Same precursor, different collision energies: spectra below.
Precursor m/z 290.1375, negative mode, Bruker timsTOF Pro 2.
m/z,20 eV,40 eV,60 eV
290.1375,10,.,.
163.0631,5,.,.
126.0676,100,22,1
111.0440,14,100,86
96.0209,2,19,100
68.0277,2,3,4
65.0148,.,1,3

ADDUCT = [M-H]-
FRAGMENTS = 126.0676 C5H8N3O-
FORMULA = C12H17N7O2
SMILES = COc1cc(NC(=O)NC2CCCn3ncnc32)n(C)n1
NAME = 3-(3-methoxy-1-methyl-1H-pyrazol-5-yl)-1-{5H,6H,7H,8H-[1,2,4]triazolo[1,5-a]pyridin-8-yl}urea
